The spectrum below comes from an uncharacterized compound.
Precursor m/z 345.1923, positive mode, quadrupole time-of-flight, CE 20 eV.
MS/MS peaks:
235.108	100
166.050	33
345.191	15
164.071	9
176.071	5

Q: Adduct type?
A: [M+H]+
Q: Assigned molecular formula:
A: C18H24N4O3
Q: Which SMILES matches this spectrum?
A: CC(=O)NCc1ccc(C(=O)N2CCCC2c2c(C)nn(C)c2C)o1
